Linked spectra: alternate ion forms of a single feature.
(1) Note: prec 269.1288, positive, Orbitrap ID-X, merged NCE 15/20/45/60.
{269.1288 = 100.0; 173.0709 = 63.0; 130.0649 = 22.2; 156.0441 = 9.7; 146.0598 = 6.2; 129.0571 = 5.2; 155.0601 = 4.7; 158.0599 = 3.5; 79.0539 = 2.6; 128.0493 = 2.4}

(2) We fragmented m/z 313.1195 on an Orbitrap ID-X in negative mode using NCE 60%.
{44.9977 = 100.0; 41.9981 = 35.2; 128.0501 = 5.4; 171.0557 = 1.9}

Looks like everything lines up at 268.1215 from 269.1288 as [M+H]+, 268.1213 from 313.1195 as [M+HCOO]- neutral.
Question: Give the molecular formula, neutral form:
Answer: C16H16N2O2
Question: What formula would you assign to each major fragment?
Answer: from the [M+HCOO]- precursor, 128.0501 C9H6N-, 41.9981 CNO-
Question: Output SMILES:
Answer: O=C(NC1C=CC(CO)C1)c1cccc2cnccc12
